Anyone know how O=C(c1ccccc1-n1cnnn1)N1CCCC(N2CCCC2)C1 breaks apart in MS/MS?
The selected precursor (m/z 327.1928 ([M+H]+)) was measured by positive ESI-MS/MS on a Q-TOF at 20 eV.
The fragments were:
84.082 Th, 0.052; 145.040 Th, 0.148; 153.102 Th, 0.039; 155.156 Th, 0.025; 215.129 Th, 0.046; 228.114 Th, 1.000; 299.188 Th, 0.270; 327.194 Th, 0.485
CCS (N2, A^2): 167.3
